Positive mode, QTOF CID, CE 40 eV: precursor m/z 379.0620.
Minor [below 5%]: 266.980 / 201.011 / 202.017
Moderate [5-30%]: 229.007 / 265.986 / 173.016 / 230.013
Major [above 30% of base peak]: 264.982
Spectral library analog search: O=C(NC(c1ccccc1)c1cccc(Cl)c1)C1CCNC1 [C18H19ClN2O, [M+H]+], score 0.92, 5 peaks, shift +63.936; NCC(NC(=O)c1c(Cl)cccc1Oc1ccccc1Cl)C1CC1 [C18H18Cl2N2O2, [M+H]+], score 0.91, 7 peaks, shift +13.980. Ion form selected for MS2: [M+H]+. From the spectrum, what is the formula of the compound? C18H16Cl2N2O3. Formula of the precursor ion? C18H17Cl2N2O3+. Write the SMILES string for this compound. C(=O)(c1c(Cl)cccc1Oc1ccccc1Cl)N1CCNC(=O)CC1.
